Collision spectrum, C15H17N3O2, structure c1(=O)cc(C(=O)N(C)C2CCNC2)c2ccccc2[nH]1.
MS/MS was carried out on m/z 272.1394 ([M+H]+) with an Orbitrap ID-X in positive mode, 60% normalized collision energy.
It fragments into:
|MZ|relative abundance|
|---:|---:|
|68.049|4|
|70.065|14|
|116.049|100|
|144.044|22|
|146.060|7|
|172.040|7|
